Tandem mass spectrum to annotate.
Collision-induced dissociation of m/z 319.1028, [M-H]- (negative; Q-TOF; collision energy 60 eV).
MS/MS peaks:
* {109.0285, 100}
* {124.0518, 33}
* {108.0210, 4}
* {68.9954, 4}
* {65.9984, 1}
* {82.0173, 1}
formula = C12H15F3N4O3
smiles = n1cnc(NC(=O)N2CCC(O)(C(F)(F)F)CC2)cc1OC
